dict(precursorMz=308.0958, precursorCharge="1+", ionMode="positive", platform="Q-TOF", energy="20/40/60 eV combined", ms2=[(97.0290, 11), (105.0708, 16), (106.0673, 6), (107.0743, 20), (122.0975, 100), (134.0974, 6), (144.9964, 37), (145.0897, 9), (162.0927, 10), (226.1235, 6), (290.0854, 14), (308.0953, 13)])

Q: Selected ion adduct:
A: [M+H]+
Q: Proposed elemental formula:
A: C15H17NO4S
Q: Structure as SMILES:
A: c1c(C)cc(C)cc1NC(=O)CS(=O)(=O)c1ccoc1C
Q: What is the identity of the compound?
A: N-(3,5-dimethylphenyl)-2-[(2-methylfuran-3-yl)sulfonyl]acetamide
